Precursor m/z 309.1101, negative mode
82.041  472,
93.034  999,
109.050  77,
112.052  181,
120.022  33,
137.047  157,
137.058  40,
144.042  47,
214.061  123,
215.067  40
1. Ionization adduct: [M-H]-
2. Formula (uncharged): C15H14N6O2
3. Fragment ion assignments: 214.061 C11H8N3O2-; 137.047 C5H5N4O-; 120.022 C5H2N3O-; 112.052 C4H6N3O-; 109.050 C4H5N4-; 93.034 C6H5O-; 82.041 C3H4N3-
4. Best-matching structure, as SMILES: Cc1n[nH]c(CNC(=O)c2cnc(Oc3ccccc3)cn2)n1
5. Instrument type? Bruker timsTOF Pro 2
6. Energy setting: 40 eV
7. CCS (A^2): 186.9
